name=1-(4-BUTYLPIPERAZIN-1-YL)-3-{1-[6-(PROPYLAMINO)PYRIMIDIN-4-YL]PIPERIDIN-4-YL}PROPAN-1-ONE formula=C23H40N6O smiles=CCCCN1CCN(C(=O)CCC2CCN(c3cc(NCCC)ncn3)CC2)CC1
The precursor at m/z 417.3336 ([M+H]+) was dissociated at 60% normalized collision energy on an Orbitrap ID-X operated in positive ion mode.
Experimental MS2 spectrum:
|| M/Z || rel_int || Ion ||
|| 87.0915 || 0.13 || C4H11N2+ ||
|| 100.1120 || 0.23 || C6H14N+ ||
|| 141.1385 || 0.12 || C8H17N2+ ||
|| 143.1542 || 0.96 || C8H19N2+ ||
|| 153.1133 || 0.13 || C7H13N4+ ||
|| 165.1135 || 0.30 || C8H13N4+ ||
|| 179.1290 || 0.06 || C9H15N4+ ||
|| 191.1290 || 0.09 || C10H15N4+ ||
|| 247.1554 || 0.10 || C13H19N4O+ ||
|| 257.1761 || 0.21 || C15H21N4+ ||
|| 275.1868 || 1.00 || C15H23N4O+ ||
|| 417.3332 || 0.19 || C23H41N6O+ ||
